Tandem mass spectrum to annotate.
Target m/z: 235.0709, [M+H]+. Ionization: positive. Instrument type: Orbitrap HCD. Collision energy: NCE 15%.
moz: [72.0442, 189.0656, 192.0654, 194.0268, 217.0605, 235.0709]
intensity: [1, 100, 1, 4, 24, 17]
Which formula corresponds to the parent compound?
C11H10N2O4
List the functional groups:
carboxylic acid, methoxy, benzene ring
Can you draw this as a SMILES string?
COc1ccc2cnn(CC(=O)O)c(=O)c2c1
